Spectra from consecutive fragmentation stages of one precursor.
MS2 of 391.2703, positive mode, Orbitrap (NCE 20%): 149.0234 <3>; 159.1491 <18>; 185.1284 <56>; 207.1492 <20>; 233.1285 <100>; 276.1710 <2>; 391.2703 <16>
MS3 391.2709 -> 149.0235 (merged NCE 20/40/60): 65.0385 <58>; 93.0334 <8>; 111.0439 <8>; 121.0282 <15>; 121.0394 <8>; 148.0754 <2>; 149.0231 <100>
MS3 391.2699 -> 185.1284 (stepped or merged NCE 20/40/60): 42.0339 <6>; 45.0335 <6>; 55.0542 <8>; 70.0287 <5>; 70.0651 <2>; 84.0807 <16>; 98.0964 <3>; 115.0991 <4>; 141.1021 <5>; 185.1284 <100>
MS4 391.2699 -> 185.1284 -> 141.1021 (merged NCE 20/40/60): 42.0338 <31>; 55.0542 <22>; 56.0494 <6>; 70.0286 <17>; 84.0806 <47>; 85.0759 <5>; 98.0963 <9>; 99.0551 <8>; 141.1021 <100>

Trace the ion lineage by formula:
C21H35N4O3+ -(C12H18N2O)-> C9H17N2O2+ -(C2H4O)-> C7H13N2O+
- Fragmented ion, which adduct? [M+H]+
- Assigned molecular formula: C21H34N4O3
- SMILES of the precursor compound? COc1ccccc1N1CCC(NC(=O)NCCN2CCOC(C)(C)C2)CC1
